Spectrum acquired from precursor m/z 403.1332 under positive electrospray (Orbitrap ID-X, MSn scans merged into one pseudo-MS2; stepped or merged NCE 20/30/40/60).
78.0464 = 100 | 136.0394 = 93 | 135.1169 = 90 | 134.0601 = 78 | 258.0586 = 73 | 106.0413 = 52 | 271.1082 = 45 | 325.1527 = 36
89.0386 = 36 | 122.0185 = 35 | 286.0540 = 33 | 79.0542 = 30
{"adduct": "[M+H]+", "candidate_formulas": "C15H25F3N2O3S2 (+0.1 ppm), C18H27O6PS (-1.7 ppm), C20H22N2O5S (+2.4 ppm), C10H20F6N6O2S (-3.3 ppm); 89 CHNOPSFCl formulas within 5 ppm", "formula": "C20H22N2O5S", "smiles": "CCOC(=O)C1CSC(Cc2ccc(OCc3ccc([N+](=O)[O-])cc3)cc2)N1"}
